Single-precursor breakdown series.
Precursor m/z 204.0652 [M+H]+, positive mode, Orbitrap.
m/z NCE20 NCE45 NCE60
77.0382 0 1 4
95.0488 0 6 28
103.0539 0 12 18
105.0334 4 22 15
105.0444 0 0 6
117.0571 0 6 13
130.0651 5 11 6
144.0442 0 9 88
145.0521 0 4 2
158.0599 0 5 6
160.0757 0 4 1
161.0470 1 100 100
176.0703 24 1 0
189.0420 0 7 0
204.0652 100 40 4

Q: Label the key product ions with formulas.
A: 176.0703 C10H10NO2+, 144.0442 C9H6NO+, 130.0651 C9H8N+, 117.0571 C8H7N+
Q: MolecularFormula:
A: C11H9NO3
Q: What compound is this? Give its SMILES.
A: O=C(O)Cc1cc(-c2ccccc2)on1
